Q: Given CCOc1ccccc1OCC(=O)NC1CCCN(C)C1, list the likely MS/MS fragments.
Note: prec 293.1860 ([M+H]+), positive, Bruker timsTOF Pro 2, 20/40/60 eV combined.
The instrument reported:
+++ over 30% at m/z 98.097 [C6H12N+]	293.187 [C16H25N2O3+].
++ 5 to 30% at m/z 70.065 [C4H8N+]	82.065 [C5H8N+]	96.081 [C6H10N+]	97.089 [C6H11N+].
+ up to 5% at m/z 156.126 [C8H16N2O+].
Ion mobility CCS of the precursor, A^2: 175.1
